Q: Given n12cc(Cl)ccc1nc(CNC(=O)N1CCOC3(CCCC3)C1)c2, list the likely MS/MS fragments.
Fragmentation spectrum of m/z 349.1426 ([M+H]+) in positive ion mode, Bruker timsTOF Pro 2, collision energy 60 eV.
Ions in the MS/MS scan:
Major, > 30 %: 165.022, 139.007
Moderate, 5–30 %: 111.996
Minor, ≤ 5 %: 81.071, 79.056
